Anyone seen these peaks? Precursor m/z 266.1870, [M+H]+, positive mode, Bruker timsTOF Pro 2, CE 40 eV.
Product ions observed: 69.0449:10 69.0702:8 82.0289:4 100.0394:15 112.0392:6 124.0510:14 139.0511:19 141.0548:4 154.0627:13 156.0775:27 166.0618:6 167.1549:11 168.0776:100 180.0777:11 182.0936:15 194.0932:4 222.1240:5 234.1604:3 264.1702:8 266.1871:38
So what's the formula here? C14H23N3O2. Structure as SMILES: CCC1CCCN(c2nc(OC)cc(OC)n2)CC1.
